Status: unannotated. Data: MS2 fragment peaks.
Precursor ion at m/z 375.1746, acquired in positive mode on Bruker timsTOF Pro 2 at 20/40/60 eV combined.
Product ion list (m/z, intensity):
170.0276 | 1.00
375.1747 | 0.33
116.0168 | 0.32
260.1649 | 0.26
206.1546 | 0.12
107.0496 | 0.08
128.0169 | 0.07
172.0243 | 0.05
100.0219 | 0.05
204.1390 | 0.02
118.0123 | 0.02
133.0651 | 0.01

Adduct [M+H]+ -> M = 375.1746 - 1.0073 = 374.1673 Da
Mass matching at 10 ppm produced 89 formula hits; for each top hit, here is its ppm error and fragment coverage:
C17H27FN2O4S -0.6 ppm, 97%
C15H21F3N6O2 -1.3 ppm, 75%
C18H20F2N6O +1.8 ppm, 62%
C20H26N2O3S +2.4 ppm, 97%
Fragment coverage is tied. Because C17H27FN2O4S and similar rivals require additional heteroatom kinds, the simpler C20H26N2O3S is chosen (+2.4 ppm; RDBE 9).
Main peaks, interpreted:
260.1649 C16H22NO2+, loss of C4H5NOS
206.1546 C13H20NO+, loss of C7H7NO2S
170.0276 C7H8NO2S+, loss of C13H19NO
116.0168 C4H6NOS+, loss of C16H21NO2
107.0496 C7H7O+, loss of C13H20N2O2S; hydroxybenzyl
Matched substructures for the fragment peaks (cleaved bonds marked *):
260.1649 *CCC(=O)N1CCC(CCc2ccc(O)cc2)CC1
206.1546 *N1CCC(CCc2ccc(O)cc2)CC1
170.0276 *C(=O)CCn1c(C)csc1=O
116.0168 *n1c(C)csc1=O
Name: 3-(3-{4-[2-(4-hydroxyphenyl)ethyl]piperidin-1-yl}-3-oxopropyl)-4-methyl-2,3-dihydro-1,3-thiazol-2-one; Formula: C20H26N2O3S; SMILES: Cc1csc(=O)n1CCC(=O)N1CCC(CCc2ccc(O)cc2)CC1
